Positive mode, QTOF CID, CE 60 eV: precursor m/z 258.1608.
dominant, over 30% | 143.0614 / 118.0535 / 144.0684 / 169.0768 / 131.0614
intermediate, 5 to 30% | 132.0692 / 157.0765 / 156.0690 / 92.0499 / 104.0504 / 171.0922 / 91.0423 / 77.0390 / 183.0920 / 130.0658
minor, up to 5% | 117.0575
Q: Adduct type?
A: [M+H]+
Q: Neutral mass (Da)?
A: 257.1528
Q: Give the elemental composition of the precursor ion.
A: C15H20N3O+
Q: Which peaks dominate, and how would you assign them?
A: 169.0768 C11H9N2+; 157.0765 C10H9N2+; 156.0690 C10H8N2+; 144.0684 C9H8N2+; 143.0614 C9H7N2+; 132.0692 C8H8N2+; 131.0614 C8H7N2+; 118.0535 C7H6N2+
Q: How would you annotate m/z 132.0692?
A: C8H8N2+
Q: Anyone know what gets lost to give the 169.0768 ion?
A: C4H11NO
Q: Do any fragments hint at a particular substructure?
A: 77.0390 = phenyl
Q: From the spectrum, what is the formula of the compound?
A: C15H19N3O
Q: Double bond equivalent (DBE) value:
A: 8
Q: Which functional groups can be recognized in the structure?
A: amide, benzene ring, imidazole
Q: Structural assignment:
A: C=CCn1c(CCNC(=O)CC)nc2ccccc21
Q: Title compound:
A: N-{2-[1-(prop-2-en-1-yl)-1H-1,3-benzodiazol-2-yl]ethyl}propanamide
